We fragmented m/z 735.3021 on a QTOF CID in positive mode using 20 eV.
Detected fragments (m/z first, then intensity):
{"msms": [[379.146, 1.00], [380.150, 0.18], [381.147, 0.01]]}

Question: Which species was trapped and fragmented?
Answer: [2M+Na]+
Question: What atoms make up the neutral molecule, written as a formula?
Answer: C20H24N2O2S
